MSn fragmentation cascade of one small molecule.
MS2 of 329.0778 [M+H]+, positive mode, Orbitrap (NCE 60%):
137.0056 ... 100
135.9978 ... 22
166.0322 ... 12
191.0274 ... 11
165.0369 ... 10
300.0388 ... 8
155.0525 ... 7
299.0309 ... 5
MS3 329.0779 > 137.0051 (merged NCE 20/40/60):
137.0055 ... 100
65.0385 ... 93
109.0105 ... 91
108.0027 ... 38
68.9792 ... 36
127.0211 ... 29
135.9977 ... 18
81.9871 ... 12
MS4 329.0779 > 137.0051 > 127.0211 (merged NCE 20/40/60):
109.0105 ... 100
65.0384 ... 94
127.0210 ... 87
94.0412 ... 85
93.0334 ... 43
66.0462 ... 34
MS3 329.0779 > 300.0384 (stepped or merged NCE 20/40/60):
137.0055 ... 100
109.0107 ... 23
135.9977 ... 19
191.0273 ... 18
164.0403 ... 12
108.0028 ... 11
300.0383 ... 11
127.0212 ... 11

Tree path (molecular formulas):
C17H17N2OS2+ -(C10H12N2S)-> C7H5OS+
C17H17N2OS2+ -(C2H5)-> C15H12N2OS2+
Formula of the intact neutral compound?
C17H16N2OS2
Assigned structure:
s1c(C)nc2ccc(NC(=O)c3cccc(SCC)c3)cc12
